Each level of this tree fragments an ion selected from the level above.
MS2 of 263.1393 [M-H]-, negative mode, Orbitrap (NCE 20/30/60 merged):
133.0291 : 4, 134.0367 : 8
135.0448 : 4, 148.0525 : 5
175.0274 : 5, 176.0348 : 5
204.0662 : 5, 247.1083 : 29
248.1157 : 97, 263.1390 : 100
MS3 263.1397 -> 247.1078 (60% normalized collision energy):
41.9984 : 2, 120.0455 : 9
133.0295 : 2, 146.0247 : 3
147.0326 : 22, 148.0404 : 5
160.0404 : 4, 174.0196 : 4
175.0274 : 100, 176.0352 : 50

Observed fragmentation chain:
C14H19N2O3- -(CH4)-> C13H15N2O3-
{"formula": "C14H20N2O3", "class": "Phenylpropanoids and polyketides > Cinnamic acids and derivatives", "np_class": "Alkaloids; Ornithine alkaloids", "smiles": "COc1cc(C=CC(=O)NCCCCN)ccc1O", "name": "Feruloylputrescine", "main_family": "Solanaceae"}
